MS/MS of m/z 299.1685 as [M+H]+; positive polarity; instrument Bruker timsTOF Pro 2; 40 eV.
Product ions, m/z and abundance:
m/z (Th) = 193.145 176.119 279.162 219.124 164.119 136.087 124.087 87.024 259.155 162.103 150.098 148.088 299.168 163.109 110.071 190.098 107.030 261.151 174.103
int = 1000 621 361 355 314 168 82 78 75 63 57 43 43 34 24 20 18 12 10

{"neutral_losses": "FH (hydrogen fluoride) to 279.162", "formula": "C14H20F2N4O", "smiles": "CC(F)(F)CC(=O)N1CCCC(c2nnc3n2CCC3)C1", "name": "3,3-difluoro-1-(3-{5H,6H,7H-pyrrolo[2,1-c][1,2,4]triazol-3-yl}piperidin-1-yl)butan-1-one"}
